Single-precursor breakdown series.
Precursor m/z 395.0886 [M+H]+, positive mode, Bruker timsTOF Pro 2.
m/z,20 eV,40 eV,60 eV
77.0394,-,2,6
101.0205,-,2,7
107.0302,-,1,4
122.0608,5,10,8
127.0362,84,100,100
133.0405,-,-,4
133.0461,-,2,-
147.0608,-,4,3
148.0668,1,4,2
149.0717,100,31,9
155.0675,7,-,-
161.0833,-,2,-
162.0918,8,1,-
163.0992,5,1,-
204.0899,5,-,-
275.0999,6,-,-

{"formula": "C18H16F2N2O4S", "smiles": "COc1ccc(-c2noc(C(C)S(=O)(=O)Cc3ccc(F)c(F)c3)n2)cc1", "name": "5-{1-[(3,4-difluorophenyl)methanesulfonyl]ethyl}-3-(4-methoxyphenyl)-1,2,4-oxadiazole"}
